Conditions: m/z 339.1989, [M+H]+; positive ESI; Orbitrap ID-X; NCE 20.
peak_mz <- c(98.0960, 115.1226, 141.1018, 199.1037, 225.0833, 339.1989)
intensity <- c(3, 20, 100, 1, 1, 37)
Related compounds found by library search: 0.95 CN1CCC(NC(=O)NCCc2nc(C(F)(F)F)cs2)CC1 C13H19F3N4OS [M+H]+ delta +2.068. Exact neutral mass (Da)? 338.1918. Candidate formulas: C19H30O3S (+0.2 ppm), C17H24F2N4O (-0.6 ppm), C16H31FO4S (-3.2 ppm), C16H28F2O5 (+3.4 ppm), C12H27FN6O2S (+4.7 ppm); 16 CHNOPSFCl formulas within 5 ppm. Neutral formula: C17H24F2N4O. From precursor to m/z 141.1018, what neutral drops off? C10H12F2N2. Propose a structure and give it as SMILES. CN1CCCC1CNC(=O)NC1CCN(c2ccc(F)cc2F)C1.
